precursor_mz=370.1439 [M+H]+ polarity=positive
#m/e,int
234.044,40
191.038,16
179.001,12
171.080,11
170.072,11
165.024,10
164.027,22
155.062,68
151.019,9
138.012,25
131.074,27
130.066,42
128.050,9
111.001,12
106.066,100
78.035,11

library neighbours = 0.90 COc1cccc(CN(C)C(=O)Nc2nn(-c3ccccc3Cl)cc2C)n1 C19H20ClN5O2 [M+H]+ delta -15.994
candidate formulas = C9H20F5N7OS (-1.1 ppm), C19H20ClN5O (+2.7 ppm), C14H22F3N3O3S (+8.7 ppm), C10H21F2N9S2 (+10.0 ppm); 86 CHNOPSFCl formulas within 10 ppm
formula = C19H20ClN5O
precursor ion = C19H21ClN5O+
fragments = 234.044 C11H9ClN3O+; 191.038 C10H8ClN2+; 111.001 C6H4Cl+; 106.066 C7H8N+; 78.035 C5H4N+
groups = urea, benzene ring, pyridine, pyrazole, aryl chloride
name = 3-[1-(2-chlorophenyl)-4-methyl-1H-pyrazol-3-yl]-1-methyl-1-[1-(pyridin-2-yl)ethyl]urea
smiles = Cc1cn(-c2ccccc2Cl)nc1NC(=O)N(C)C(C)c1ccccn1
instrument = Bruker timsTOF Pro 2
collision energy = 60 eV
ccs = 186.9
